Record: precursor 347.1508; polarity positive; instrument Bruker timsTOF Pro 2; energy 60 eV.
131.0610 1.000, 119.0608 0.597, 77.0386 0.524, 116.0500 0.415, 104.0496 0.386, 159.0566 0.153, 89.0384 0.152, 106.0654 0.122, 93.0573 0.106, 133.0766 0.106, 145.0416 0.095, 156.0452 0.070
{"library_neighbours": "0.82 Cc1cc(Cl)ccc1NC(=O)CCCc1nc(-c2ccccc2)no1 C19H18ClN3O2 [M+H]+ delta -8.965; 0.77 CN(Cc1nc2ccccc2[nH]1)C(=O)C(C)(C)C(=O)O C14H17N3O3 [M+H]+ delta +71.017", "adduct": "[M+H]+", "formula": "C20H18N4O2", "fragments": "159.0566 C9H7N2O+, 131.0610 C8H7N2+, 119.0608 C7H7N2+, 116.0500 C8H6N+, 106.0654 C7H8N+, 104.0496 C7H6N+, 89.0384 C7H5+, 77.0386 C6H5+", "diagnostic_ions": "77.0386 = phenyl", "smiles": "N#CCc1ccc(NC(=O)CCCc2nc(-c3ccccc3)no2)cc1"}
